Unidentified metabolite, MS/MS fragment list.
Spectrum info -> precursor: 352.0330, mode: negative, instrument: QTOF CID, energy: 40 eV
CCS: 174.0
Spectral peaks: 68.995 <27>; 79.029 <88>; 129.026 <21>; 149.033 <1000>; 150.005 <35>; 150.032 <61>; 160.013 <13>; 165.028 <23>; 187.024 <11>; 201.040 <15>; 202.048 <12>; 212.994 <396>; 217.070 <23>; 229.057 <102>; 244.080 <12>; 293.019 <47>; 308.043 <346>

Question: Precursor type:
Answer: [M-H]-
Question: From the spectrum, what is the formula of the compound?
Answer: C10H10F3N5O4S
Question: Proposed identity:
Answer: 1-methyl-4-[1-methyl-3-(trifluoromethyl)-1H-pyrazole-5-sulfonamido]-1H-pyrazole-5-carboxylic acid
Question: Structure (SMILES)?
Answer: Cn1nc(C(F)(F)F)cc1S(=O)(=O)Nc1cnn(C)c1C(=O)O
